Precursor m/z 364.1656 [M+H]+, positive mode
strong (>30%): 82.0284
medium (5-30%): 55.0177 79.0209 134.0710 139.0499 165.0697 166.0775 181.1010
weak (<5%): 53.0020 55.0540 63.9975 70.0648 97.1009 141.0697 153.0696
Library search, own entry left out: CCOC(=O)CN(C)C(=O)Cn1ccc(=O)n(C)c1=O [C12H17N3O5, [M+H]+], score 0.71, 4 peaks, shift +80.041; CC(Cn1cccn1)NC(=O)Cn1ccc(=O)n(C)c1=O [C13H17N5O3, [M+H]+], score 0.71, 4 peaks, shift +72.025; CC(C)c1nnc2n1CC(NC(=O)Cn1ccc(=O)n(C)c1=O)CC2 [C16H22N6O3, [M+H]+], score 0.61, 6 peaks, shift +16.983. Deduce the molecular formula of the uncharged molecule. C21H21N3O3. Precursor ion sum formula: C21H22N3O3+. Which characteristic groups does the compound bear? amide, benzene ring, pyrrolidine, pyrimidine. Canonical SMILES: Cn1c(=O)ccn(CC(=O)N2CCCC2c2cccc3ccccc23)c1=O. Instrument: Orbitrap ID-X. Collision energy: NCE 60%.
